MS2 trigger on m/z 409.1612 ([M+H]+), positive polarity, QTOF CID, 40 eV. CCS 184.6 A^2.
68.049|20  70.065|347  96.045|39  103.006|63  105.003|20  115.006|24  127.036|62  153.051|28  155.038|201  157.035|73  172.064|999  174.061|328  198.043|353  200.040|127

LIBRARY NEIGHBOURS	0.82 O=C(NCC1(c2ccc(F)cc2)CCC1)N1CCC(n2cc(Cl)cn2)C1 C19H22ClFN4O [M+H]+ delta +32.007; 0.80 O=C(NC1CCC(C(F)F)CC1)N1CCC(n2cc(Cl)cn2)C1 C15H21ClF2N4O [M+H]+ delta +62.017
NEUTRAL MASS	408.1528
CANDIDATE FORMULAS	C20H23ClF2N4O (+2.6 ppm), C10H23F3N8O4S (+5.9 ppm), C17H23F3N2O6 (+7.6 ppm), C19H28F3O2PS (+9.7 ppm); 165 CHNOPSFCl formulas within 10 ppm
FORMULA	C20H23ClF2N4O
FRAGMENTS	198.043 C8H9ClN3O+, 172.064 C7H11ClN3+, 155.038 C7H8ClN2+, 103.006 C3H4ClN2+, 70.065 C4H8N+
RDBE	10
SMILES	O=C(NCC1(c2cccc(F)c2F)CCCC1)N1CCC(n2cc(Cl)cn2)C1
NAME	3-(4-chloro-1H-pyrazol-1-yl)-N-{[1-(2,3-difluorophenyl)cyclopentyl]methyl}pyrrolidine-1-carboxamide
